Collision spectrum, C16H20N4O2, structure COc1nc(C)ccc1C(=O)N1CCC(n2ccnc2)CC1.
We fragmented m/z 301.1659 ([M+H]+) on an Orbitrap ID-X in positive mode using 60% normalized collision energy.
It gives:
> 30 %: m/z 150.055 [C8H8NO2+]
5–30 %: m/z 56.050 [C3H6N+], 69.045 [C3H5N2+], 92.049 [C6H6N+], 94.065 [C6H8N+], 110.060 [C6H8NO+], 138.055 [C7H8NO2+], 168.066
